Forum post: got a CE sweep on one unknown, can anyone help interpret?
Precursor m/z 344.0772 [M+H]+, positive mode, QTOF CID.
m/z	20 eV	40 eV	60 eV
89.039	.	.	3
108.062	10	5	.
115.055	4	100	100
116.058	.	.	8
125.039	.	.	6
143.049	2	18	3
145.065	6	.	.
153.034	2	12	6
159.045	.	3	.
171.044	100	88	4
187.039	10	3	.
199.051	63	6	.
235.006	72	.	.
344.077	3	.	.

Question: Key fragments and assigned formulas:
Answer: 235.006 C11H7O4S+, 171.044 C11H7O2+, 153.034 C11H5O+, 143.049 C10H7O+, 108.062 C4H8F2N+
Question: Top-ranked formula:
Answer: C15H15F2NO4S
Question: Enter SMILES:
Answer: c1ccc2c(C(=O)O)cccc2c1S(=O)(=O)N(CC)CC(F)F
